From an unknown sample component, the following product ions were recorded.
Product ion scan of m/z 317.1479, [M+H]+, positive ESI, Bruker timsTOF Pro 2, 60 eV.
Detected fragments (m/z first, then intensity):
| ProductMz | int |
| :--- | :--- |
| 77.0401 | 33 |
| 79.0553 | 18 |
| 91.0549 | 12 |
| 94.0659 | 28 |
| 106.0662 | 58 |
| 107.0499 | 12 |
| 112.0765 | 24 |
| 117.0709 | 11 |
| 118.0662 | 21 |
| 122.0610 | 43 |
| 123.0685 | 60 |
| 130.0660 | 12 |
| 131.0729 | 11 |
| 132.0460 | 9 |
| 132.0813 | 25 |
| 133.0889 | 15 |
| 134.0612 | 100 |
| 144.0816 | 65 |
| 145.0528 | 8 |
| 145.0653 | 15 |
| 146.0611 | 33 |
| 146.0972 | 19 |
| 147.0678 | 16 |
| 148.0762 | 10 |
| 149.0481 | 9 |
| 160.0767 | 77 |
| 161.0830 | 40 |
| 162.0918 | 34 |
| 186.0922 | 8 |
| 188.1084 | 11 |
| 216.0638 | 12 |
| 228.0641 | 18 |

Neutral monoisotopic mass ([M+H]+): 317.1479 - 1.0073 = 316.1406 Da
Formula: C15H19F3N2O2, +2.4 ppm, RDBE 6 (one of 42 candidates at 10 ppm).
Proposed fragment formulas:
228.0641 C11H9F3NO+, loss of C4H11NO
216.0638 C10H9F3NO+, loss of C5H11NO
162.0918 C10H12NO+, loss of C5H8F3NO
161.0830 C10H11NO+, loss of C5H9F3NO
147.0678 C9H9NO+, loss of C6H11F3NO
145.0653 C10H9O+, loss of C5H11F3N2O
133.0889 C9H11N+, loss of C6H9F3NO2
132.0813 C9H10N+, loss of C6H10F3NO2
112.0765 C6H10NO+, loss of C9H10F3NO
Explained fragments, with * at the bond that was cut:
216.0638 *C(*)Nc1ccc(C)cc1OCC(F)(F)F
112.0765 *C1CCNC(=O)CC1
The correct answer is 5-{[4-methyl-2-(2,2,2-trifluoroethoxy)phenyl]amino}azepan-2-one, C15H19F3N2O2, SMILES Cc1ccc(NC2CCNC(=O)CC2)c(OCC(F)(F)F)c1.
